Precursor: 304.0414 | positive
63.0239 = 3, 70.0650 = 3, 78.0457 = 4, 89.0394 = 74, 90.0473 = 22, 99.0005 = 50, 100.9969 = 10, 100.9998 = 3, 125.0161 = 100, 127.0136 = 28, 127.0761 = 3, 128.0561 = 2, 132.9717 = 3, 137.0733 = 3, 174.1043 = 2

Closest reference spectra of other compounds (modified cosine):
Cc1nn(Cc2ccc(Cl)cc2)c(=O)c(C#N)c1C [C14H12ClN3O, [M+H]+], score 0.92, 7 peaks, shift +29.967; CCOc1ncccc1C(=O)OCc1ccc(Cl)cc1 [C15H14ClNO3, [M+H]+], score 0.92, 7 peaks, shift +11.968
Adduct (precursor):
[M+H]+
Which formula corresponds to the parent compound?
C12H14ClNO4S
Peak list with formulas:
125.0161 C7H6Cl+, 90.0473 C7H6+, 89.0394 C7H5+
Compound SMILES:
C=CCN(CC(=O)O)S(=O)(=O)c1cc(Cl)ccc1C
Instrument:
Bruker timsTOF Pro 2
Collision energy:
60 eV
CCS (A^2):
158.2
